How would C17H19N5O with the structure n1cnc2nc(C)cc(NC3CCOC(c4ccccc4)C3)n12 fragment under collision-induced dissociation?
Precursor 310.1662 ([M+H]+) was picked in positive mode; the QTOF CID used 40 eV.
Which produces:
30-100%: m/z 176.094 [C8H10N5+] 150.078 [C6H8N5+]
5-30%: m/z 206.104 [C9H12N5O+] 188.094 [C9H10N5+] 131.086 [C10H11+] 117.070 [C9H9+] 109.051 108.056 91.054 [C7H7+]
0-5%: m/z 107.050 [C7H7O+] 105.034 [C7H5O+]
Ion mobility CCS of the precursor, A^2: 178.9
